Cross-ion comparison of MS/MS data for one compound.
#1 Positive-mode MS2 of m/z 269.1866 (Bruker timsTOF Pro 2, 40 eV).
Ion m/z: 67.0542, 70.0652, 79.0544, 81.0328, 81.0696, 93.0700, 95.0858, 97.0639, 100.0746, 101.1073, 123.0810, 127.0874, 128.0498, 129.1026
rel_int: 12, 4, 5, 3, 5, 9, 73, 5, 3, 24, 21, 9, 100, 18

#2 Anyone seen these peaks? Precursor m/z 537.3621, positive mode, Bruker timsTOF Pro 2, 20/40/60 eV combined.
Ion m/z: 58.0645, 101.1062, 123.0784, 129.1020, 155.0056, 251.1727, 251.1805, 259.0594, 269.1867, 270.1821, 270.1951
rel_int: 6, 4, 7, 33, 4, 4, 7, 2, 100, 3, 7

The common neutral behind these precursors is 268.1793 from 269.1866 as [M+H]+; 268.1774 from 537.3621 as [2M+H]+.
Q: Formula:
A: C14H24N2O3
Q: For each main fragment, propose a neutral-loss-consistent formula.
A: from the [M+H]+ precursor, 129.1026 C6H13N2O+, 123.0810 C8H11O+, 101.1073 C5H13N2+, 95.0858 C7H11+, 67.0542 C5H7+
Q: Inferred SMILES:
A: C1CCCC(C(O)C(=O)N2CCCN(C)C(=O)C2)C1
